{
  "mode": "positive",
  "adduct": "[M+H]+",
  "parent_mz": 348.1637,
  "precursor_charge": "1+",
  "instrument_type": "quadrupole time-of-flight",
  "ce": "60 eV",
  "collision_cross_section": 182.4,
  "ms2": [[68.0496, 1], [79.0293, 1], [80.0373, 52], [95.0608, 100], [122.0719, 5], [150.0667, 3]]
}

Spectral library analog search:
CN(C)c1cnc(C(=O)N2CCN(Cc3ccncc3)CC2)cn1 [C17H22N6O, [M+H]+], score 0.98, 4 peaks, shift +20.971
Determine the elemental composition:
C17H19F2N5O
Give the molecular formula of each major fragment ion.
150.0667 C7H8N3O+; 95.0608 C5H7N2+; 80.0373 C4H4N2+
Structural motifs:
amide, aniline nitrogen, benzene ring, piperazine, aryl fluoride
Deduced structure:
C1CN(C(=O)c2cnc(N(C)C)cn2)CCN1c1cccc(F)c1F
